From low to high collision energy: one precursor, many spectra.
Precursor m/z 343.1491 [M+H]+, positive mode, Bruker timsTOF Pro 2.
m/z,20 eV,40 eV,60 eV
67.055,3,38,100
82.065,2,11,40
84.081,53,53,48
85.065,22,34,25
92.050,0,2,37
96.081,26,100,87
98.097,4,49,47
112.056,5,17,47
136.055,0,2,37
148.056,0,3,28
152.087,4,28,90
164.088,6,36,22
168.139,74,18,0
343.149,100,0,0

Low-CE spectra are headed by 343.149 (C16H24FN2O3S+); high-CE spectra are headed by 67.055 (C5H7+).
Q: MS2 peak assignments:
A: 164.088 C10H11FN+; 152.087 C9H11FN+; 148.056 C9H7FN+; 136.055 C8H7FN+; 112.056 C6H7FN+; 92.050 C6H6N+; 85.065 C5H9O+; 84.081 C5H10N+
Q: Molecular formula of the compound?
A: C16H23FN2O3S
Q: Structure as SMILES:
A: Fc1ccccc1NC1CCN(S(=O)(=O)C2CCOCC2)CC1
